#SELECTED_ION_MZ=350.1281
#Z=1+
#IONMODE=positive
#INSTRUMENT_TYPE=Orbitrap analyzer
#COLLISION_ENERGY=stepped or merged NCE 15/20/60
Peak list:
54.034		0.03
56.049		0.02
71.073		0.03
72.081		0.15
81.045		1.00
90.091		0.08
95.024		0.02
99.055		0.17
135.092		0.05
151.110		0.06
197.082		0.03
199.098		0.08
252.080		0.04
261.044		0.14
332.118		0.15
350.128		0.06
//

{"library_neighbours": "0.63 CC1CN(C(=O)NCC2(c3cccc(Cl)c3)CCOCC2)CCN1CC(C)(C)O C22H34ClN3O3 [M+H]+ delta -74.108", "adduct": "[M+H]+", "candidate_formulas": "C15H19N5O3S (-0.1 ppm), C13H21FN3O5P (+1.5 ppm), C12H26ClFNO5P (-3.7 ppm), C12H26ClF2N3S2 (-4.7 ppm), C15H22ClF2N3S (+4.9 ppm); 42 CHNOPSFCl formulas within 5 ppm", "formula": "C15H19N5O3S", "smiles": "C(Nc1cc(C#N)ccc1S(=O)(=O)NCC(C)(C)O)c1ccn[nH]1"}
